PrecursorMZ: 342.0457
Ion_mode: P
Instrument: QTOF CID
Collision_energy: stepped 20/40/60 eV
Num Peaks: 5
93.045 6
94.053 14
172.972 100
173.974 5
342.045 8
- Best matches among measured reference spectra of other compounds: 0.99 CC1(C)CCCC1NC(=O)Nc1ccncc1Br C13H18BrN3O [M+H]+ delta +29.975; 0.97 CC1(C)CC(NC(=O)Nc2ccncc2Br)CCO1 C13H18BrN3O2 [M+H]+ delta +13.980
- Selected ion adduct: [M+H]+
- Which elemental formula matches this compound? C13H16BrN3O3
- Output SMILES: O=C(Nc1ccncc1Br)NC1CCC(C(=O)O)CC1
